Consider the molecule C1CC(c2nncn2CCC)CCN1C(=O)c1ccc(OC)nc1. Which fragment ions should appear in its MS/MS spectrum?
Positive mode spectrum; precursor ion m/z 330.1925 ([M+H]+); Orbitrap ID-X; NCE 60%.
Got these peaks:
68.0491(3); 80.0491(6); 95.0124(14); 108.0440(13); 136.0389(100)
